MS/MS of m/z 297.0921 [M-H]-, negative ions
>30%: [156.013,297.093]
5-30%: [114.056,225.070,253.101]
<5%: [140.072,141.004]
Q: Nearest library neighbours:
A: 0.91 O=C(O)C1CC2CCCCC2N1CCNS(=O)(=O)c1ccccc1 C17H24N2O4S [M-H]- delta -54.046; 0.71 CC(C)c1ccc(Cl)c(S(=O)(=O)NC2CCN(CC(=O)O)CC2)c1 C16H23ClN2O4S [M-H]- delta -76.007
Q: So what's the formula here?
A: C13H18N2O4S
Q: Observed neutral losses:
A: CO2 (carbon dioxide) to 253.101
Q: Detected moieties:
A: carboxylic acid; tertiary amine; sulfonamide; benzene ring; pyrrolidine
Q: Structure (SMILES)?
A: O=C(O)C1CCCN1CCNS(=O)(=O)c1ccccc1
Q: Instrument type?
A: Bruker timsTOF Pro 2
Q: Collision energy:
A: 20 eV
Q: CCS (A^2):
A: 164.7
